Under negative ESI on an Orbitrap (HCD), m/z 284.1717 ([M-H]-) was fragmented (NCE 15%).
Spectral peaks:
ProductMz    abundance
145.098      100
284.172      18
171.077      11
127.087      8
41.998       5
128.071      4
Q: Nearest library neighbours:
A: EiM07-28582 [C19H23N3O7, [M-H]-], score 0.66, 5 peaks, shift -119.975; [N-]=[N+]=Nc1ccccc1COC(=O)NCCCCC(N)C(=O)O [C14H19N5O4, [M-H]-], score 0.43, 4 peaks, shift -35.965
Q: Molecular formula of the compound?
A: C12H23N5O3
Q: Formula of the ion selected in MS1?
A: C12H22N5O3-
Q: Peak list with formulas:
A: 171.077 C7H11N2O3-; 145.098 C6H13N2O2-; 127.087 C6H11N2O-
Q: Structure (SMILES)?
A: CC1(CCCNC(=O)NCCCCC(N)C(=O)O)N=N1
Q: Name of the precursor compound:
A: DiZPK
